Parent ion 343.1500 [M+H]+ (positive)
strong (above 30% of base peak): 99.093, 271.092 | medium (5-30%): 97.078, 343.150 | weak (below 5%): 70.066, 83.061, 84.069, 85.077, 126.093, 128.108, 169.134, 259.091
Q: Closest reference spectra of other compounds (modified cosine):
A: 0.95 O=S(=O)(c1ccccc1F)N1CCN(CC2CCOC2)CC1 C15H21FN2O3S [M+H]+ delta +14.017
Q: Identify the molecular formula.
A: C16H23FN2O3S
Q: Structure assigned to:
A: 1-(3-fluoro-5-methylbenzenesulfonyl)-4-[(oxolan-3-yl)methyl]piperazine
Q: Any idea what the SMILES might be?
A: Cc1cc(F)cc(S(=O)(=O)N2CCN(CC3CCOC3)CC2)c1
Q: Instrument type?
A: Bruker timsTOF Pro 2
Q: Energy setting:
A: 40 eV
